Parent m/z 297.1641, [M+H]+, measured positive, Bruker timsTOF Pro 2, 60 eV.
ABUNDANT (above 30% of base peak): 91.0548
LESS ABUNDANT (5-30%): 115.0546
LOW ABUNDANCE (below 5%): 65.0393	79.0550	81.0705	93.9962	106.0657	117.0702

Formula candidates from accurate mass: C12H25FN2O3S (-0.6 ppm), C10H19F3N6O (-1.4 ppm), C15H21F5 (+1.6 ppm), C15H24N2O2S (+3.3 ppm), C10H25ClN6S (+6.2 ppm); 23 CHNOPSFCl formulas within 10 ppm. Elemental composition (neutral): C15H24N2O2S. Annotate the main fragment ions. 117.0702 C9H9+; 115.0546 C9H7+; 91.0548 C7H7+. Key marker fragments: 91.0548 = benzyl/tropylium. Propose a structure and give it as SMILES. CCN(C)S(=O)(=O)NCC1(Cc2ccccc2)CCC1. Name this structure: {[(1-benzylcyclobutyl)methyl]sulfamoyl}(ethyl)methylamine.
